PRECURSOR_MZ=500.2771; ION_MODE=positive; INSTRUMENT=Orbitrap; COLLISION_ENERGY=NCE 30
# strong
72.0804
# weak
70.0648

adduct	[M+H]+
formula	C28H33N7O2
class	Indoles and derivatives / N-alkylindoles
smiles	c1(OC)cc(N(C)CCN(C)C)c(NC(=O)C=C)cc1Nc1nccc(-c2cn(C)c3ccccc23)n1
name	osimertinib
